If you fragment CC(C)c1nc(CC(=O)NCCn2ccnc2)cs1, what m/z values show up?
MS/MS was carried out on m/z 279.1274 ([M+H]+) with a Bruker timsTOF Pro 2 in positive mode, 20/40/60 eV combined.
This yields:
TALL (>30%) | 140.0533 211.0913
MEDIUM (5-30%) | 167.0644
SHORT (<5%) | 70.9957 279.1284
